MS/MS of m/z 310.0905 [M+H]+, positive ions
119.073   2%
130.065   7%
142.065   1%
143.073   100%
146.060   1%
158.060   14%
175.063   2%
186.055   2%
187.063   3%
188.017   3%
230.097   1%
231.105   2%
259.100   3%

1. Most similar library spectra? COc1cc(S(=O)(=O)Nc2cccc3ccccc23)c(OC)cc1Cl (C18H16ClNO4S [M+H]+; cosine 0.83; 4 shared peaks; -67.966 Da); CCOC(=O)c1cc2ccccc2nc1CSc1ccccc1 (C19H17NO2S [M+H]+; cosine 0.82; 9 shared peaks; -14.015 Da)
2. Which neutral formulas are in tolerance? C13H18F3NS2 (-0.2 ppm), C11H15N7S2 (+0.6 ppm), C18H15NO2S (+2.8 ppm), C10H16F5NO2S (+3.3 ppm), C8H19ClF2N3O3P (+3.8 ppm); 23 CHNOPSFCl formulas within 5 ppm
3. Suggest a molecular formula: C18H15NO2S
4. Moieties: carboxylic acid, thioether, benzene ring, pyridine
5. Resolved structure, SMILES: Cc1ccc(SCc2nc3ccccc3cc2C(=O)O)cc1
6. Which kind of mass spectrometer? Orbitrap ID-X
7. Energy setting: NCE 60
